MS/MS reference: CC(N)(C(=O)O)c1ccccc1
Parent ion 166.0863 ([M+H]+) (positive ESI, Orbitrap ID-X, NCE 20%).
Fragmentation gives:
149.0593|71 C9H9O2+; 131.0488|16 C9H7O+; 121.0645|25 C8H9O+; 103.0539|100 C8H7+; 43.0177|4 C2H3O+
